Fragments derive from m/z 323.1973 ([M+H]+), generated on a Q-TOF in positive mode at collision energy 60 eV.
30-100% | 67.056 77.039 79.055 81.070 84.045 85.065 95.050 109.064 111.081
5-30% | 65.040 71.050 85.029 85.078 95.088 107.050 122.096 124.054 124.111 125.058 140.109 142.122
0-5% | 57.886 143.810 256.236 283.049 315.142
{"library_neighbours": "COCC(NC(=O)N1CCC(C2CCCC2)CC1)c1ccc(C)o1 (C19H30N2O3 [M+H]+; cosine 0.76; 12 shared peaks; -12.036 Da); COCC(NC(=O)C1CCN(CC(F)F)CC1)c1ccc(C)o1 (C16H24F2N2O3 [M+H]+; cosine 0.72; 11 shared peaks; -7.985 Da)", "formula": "C17H26N2O4", "groups": "methoxy; urea; furan", "smiles": "COCC(NC(=O)N1CCCOC2CCCC21)c1ccc(C)o1"}
